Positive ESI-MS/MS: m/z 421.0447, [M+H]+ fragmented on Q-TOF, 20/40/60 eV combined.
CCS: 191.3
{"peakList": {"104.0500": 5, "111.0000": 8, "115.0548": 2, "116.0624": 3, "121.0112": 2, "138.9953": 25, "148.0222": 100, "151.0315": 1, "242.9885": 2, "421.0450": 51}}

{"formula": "C19H17ClN2O3S2", "smiles": "CN(Cc1nc2ccccc2s1)C(=O)C1(S(=O)(=O)c2ccc(Cl)cc2)CC1"}
